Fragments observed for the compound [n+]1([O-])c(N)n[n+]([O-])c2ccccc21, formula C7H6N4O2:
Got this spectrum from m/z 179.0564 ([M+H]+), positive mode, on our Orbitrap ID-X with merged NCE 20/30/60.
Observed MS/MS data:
mz,intensity,formula
64.0306,21,
91.0415,60,
101.0031,218,
162.0536,999,C7H6N4O+
179.0565,477,C7H7N4O2+
